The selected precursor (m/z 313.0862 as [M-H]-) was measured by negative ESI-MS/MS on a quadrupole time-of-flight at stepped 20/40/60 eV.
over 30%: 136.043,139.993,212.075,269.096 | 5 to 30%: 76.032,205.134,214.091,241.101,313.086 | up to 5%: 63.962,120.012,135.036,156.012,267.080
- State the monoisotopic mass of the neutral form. 314.0936
- Best-fit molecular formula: C13H18N2O5S
- What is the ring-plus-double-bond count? 6
- Deduced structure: CC(C)(C)NS(=O)(=O)c1ccc(C(=O)NCC(=O)O)cc1
